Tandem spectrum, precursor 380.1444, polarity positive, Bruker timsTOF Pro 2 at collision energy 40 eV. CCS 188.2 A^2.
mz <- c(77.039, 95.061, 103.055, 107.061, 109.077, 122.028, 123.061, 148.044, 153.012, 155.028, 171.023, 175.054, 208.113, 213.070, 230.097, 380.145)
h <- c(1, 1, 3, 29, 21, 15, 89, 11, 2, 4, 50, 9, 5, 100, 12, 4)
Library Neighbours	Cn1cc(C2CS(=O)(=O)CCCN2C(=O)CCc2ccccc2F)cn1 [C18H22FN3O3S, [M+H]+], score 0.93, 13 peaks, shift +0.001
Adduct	[M+H]+
Candidate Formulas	C18H22FN3O3S (+1.4 ppm), C16H24F2NO5P (+2.9 ppm), C18H22F5NS (-5.8 ppm); 107 CHNOPSFCl formulas within 10 ppm
Formula	C18H22FN3O3S
Fragments	208.113 C12H15FNO+, 148.044 C5H10NO2S+, 123.061 C8H8F+, 122.028 C3H8NO2S+
Smiles	n1cc(C2CS(=O)(=O)CCCN2C(=O)Cc2cc(C)ccc2F)cn1C
